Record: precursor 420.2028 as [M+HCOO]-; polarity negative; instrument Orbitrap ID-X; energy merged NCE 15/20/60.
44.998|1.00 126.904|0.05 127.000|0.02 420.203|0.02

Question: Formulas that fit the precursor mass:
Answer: C17H25F4N5 (0.0 ppm), C12H31F2N7S2 (-1.2 ppm), C18H30FNO6 (-3.0 ppm), C22H25N5O (-3.5 ppm), C14H27ClFN9 (-4.3 ppm); 24 CHNOPSFCl formulas within 5 ppm
Question: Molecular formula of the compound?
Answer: C22H25N5O
Question: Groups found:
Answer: amide; nitrile; benzene ring; indole; piperidine; imidazole
Question: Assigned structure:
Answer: Cc1cncn1C1CCN(C(=O)c2cn(CCCC#N)c3ccccc23)CC1
Question: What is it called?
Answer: 4-{3-[4-(5-methyl-1H-imidazol-1-yl)piperidine-1-carbonyl]-1H-indol-1-yl}butanenitrile
